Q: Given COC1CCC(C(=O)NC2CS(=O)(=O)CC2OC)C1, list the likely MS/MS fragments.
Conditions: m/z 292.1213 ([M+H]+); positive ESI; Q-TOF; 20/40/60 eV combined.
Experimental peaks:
65.039	8	C5H5+
67.054	89	C5H7+
95.050	72	C6H7O+
97.033	3
123.064	4
125.024	8
127.076	100	C7H11O2+
166.054	58	C5H12NO3S+
172.093	3
260.093	8
292.122	41	C12H22NO5S+
